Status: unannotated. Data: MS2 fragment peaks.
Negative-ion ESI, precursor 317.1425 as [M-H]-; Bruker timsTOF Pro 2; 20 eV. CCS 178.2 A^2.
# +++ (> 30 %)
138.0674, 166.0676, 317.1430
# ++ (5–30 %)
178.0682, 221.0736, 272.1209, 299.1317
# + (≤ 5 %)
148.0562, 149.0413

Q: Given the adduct [M-H]-, what is the neutral mass? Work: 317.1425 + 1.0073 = 318.1498 Da.
37 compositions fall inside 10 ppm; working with C16H19FN4O2 (+1.8 ppm; RDBE 9).
Fragment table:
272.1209 C15H15FN3O-, loss of formamide (or NH3 + CO) (CH3NO)
221.0736 C11H10FN2O2-, loss of C5H8N2
178.0682 C10H9FNO-, loss of C6H9N3O
166.0676 C9H9FNO-, loss of C7H9N3O
138.0674 C6H8N3O-, loss of C10H10FNO
Likely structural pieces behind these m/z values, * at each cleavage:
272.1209 *C(CNC(=O)c1cc(C)nn1C)Cc1ccc(F)cc1
221.0736 *C(=O)NCC(Cc1ccc(F)cc1)C(N)=O
178.0682 *CC(Cc1ccc(F)cc1)C(N)=O
166.0676 *C(Cc1ccc(F)cc1)C(N)=O
Verdict: Cc1cc(C(=O)NCC(Cc2ccc(F)cc2)C(N)=O)n(C)n1 (formula C16H19FN4O2).
